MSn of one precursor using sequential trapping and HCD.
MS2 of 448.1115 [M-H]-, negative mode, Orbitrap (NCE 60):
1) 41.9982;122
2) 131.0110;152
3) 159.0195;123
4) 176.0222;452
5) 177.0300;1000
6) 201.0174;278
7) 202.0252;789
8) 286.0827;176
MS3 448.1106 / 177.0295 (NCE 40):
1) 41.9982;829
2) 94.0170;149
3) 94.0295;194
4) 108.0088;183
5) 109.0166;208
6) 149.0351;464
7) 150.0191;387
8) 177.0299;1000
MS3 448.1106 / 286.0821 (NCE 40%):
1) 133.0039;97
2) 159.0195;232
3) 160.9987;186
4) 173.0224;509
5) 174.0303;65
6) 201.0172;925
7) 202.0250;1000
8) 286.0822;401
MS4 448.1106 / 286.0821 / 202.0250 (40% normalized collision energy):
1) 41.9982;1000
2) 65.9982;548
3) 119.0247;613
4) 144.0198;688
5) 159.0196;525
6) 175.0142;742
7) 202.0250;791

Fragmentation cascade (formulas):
C21H17F3N3O5-, minus C13H12F3NO2 gives C8H5N2O3-
C21H17F3N3O5-, minus C7H5F3O gives C14H12N3O4-, minus C5H8O gives C9H4N3O3-
State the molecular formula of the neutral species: C21H18F3N3O5. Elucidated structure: O=C(NCc1c(F)cc(F)cc1F)c1cn2c(c(O)c1=O)C(=O)N1C3CCC(C3)OC1C2. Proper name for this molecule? Bictegravir.
